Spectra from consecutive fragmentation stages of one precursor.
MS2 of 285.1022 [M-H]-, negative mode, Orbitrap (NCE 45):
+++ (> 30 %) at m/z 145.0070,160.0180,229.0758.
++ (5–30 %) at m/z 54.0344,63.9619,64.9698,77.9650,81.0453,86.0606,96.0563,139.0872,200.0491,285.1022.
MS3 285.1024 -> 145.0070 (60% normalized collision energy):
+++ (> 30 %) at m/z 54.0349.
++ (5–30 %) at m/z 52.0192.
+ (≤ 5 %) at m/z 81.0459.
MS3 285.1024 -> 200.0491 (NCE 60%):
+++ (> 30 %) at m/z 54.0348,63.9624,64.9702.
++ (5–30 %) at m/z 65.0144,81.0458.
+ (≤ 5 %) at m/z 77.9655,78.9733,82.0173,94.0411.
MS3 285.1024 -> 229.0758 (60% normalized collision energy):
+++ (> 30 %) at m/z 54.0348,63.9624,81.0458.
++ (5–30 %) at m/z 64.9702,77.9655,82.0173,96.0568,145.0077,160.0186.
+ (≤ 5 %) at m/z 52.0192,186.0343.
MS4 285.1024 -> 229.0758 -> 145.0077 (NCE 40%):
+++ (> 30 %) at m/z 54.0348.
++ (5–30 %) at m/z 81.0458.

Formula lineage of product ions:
C11H17N4O3S- -(C7H12N2O)-> C4H5N2O2S-
C11H17N4O3S- -(C4H7NO)-> C7H10N3O2S-
C11H17N4O3S- -(C3H4O)-> C8H13N4O2S- -(C4H8N2)-> C4H5N2O2S-
Question: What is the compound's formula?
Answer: C11H18N4O3S
Question: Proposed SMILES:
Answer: CCC(=O)N1CCC(NS(=O)(=O)c2ccnn2C)C1
